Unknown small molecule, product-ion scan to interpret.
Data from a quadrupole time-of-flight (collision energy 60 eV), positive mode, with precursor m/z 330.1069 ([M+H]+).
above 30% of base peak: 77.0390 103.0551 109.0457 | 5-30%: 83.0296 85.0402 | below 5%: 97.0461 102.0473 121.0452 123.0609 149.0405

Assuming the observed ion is [M+H]+, M is 330.1069 - 1.0073 = 329.0996 Da.
61 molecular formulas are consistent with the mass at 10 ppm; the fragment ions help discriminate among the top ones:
C17H16FN3OS -0.6 ppm, 100%
C14H14F3N3O3 +2.7 ppm, 100%
C10H13F2N9S +4.1 ppm, 100%
Equal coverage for C14H14F3N3O3 and C10H13F2N9S in the MS/MS; the formula we report is C14H14F3N3O3 (+2.7 ppm, RDBE 8).
How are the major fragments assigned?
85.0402 C3H5N2O+, loss of C11H10F3NO2
77.0390 C6H5+, loss of C8H10F3N3O3; phenyl
The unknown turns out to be N-[(3-methyl-1,2,4-oxadiazol-5-yl)methyl]-3-[2-(trifluoromethoxy)phenyl]propanamide; its formula is C14H14F3N3O3 and its SMILES is Cc1noc(CNC(=O)CCc2ccccc2OC(F)(F)F)n1.
